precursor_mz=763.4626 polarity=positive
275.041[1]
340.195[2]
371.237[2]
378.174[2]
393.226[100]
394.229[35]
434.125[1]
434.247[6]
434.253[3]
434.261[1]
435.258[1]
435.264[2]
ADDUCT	[2M+Na]+
FORMULA	C21H30N4O2
RDBE	9
INSTRUMENT	Bruker timsTOF Pro 2
COLLISION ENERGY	stepped 20/40/60 eV
CCS	279.8
